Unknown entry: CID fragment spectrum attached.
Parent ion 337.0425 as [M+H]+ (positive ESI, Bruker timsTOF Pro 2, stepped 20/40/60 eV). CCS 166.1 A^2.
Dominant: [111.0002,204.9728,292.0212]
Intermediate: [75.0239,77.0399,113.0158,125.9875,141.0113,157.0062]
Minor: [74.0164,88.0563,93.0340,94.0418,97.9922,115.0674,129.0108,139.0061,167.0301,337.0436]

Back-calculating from [M+H]+, 337.0425 - 1.0073 yields a neutral mass of 336.0352 Da.
Mass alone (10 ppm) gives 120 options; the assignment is C12H14ClFN2O4S, error +1.6 ppm, RDBE 6.
Fragment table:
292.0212 C11H12ClFNO3S+, loss of formamide (or NH3 + CO) (CH3NO)
113.0158 C6H6Cl+, loss of C6H9FN2O4S
88.0563 C4H7FN+, loss of C8H8ClNO4S
Structure: COc1ccc(Cl)cc1S(=O)(=O)N1CC(F)CC1C(N)=O (C12H14ClFN2O4S).
